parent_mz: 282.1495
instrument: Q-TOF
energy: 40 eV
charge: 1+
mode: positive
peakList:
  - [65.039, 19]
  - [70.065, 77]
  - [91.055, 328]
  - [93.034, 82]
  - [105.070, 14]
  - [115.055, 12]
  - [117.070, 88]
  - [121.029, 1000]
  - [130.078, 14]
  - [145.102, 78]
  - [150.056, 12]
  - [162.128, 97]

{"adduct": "[M+H]+", "formula": "C18H19NO2", "smiles": "O=C(c1ccccc1O)N1CCCC1Cc1ccccc1"}
